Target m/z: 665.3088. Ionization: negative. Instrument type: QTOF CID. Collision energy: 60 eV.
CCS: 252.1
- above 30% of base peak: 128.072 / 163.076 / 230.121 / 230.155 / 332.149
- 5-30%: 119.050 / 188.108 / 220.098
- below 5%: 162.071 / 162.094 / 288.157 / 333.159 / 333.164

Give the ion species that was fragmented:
[2M-H]-
Molecular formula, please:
C18H23NO5
What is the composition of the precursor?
C36H45N2O10-
Main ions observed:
332.149 C18H22NO5-, 230.155 C15H20NO-, 230.121 C14H16NO2-, 163.076 C10H11O2-, 128.072 C6H10NO2-
Structural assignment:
CC1(C)Cc2cccc(OCC(=O)N3CCCC(C(=O)O)C3)c2O1
